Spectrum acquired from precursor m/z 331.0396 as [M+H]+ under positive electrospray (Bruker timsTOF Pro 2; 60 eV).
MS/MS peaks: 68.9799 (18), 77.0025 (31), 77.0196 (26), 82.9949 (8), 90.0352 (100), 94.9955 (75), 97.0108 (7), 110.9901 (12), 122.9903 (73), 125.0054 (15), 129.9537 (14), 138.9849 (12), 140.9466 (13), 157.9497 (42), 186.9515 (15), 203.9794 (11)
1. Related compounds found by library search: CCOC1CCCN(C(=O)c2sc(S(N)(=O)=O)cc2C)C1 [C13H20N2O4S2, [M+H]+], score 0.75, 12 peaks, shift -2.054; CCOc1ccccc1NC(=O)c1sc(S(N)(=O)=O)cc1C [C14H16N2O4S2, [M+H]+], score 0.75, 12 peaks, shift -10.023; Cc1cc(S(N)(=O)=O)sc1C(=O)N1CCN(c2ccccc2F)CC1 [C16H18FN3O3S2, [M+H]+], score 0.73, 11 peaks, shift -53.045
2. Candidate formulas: C9H16Cl2N4O3S (+0.9 ppm), C10H13F3N2O3S2 (+1.1 ppm), C9H9F3N2O8 (+3.7 ppm), C9H10ClF3N4O4 (-5.9 ppm), C18H12F2S2 (-7.7 ppm); 112 CHNOPSFCl formulas within 10 ppm
3. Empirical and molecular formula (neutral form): C10H13F3N2O3S2
4. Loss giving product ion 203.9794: C4H8F3N
5. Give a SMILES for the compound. Cc1cc(S(N)(=O)=O)sc1C(=O)N(C)CCC(F)(F)F
6. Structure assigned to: N,3-dimethyl-5-sulfamoyl-N-(3,3,3-trifluoropropyl)thiophene-2-carboxamide
